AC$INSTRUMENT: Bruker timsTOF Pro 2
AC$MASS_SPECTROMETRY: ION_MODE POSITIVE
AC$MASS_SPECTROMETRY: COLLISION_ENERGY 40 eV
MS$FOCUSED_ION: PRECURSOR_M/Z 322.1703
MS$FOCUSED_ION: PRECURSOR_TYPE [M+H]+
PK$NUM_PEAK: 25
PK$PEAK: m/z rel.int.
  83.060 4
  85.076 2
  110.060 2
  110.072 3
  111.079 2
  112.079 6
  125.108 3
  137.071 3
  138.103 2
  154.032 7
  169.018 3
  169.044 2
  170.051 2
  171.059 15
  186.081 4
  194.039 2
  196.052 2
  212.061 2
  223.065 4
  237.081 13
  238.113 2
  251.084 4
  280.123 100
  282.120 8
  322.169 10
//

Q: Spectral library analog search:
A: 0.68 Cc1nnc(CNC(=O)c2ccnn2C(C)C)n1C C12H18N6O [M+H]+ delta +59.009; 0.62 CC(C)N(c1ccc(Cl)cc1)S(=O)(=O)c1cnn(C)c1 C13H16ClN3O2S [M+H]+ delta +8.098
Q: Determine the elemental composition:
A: C15H23N5OS
Q: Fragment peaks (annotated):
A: 280.123 C12H18N5OS+; 251.084 C10H13N5OS+; 237.081 C10H13N4OS+; 223.065 C9H11N4OS+; 83.060 C4H7N2+
Q: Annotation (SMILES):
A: C(C)(C)N1CCN(c2nn3c(=O)cc(CCC)nc3s2)CC1
Q: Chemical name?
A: 2-[4-(propan-2-yl)piperazin-1-yl]-7-propyl-5H-[1,3,4]thiadiazolo[3,2-a]pyrimidin-5-one
